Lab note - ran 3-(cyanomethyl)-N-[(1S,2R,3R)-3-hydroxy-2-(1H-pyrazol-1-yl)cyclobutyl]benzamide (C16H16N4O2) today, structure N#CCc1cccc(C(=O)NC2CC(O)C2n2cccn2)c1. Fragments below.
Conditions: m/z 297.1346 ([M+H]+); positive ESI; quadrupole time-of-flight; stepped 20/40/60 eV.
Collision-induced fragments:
mz=69.045 | int=2
mz=89.039 | int=25
mz=116.050 | int=64
mz=134.061 | int=2
mz=137.072 | int=4
mz=144.046 | int=100
mz=279.124 | int=7
mz=297.135 | int=46
Collision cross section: 170.8
